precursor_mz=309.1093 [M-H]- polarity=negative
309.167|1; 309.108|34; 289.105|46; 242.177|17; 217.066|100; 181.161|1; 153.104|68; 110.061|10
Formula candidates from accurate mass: C12H20F2N2O3S (+1.0 ppm), C16H23O2PS (+3.0 ppm), C10H14N8O4 (+8.9 ppm); 46 CHNOPSFCl formulas within 10 ppm. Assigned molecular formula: C12H20F2N2O3S. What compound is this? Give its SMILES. Cc1noc(C)c1CC(C)NS(=O)(=O)CCC(C)(F)F. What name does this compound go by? N-[1-(3,5-dimethyl-1,2-oxazol-4-yl)propan-2-yl]-3,3-difluorobutane-1-sulfonamide. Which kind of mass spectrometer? Bruker timsTOF Pro 2. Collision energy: 20 eV. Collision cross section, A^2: 174.8.
